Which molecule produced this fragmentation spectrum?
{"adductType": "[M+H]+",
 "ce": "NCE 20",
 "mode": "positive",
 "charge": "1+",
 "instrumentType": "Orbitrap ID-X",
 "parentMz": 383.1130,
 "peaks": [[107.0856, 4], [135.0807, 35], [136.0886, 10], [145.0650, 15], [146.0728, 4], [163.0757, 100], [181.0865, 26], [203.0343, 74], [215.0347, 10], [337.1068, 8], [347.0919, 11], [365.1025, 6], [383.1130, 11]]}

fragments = 203.0343 C11H7O4+, 181.0865 C10H13O3+, 163.0757 C10H11O2+, 145.0650 C10H9O+, 135.0807 C9H11O+
formula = C21H18O7
class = Phenylpropanoids and polyketides > Coumarins and derivatives > Furanocoumarins
groups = lactone, benzene ring, furan, epoxide
smiles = CC1=CC(CC2(C)OC2COc2c3occc3cc3ccc(=O)oc23)OC1=O
name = 2',3'-Epoxyindicolactone
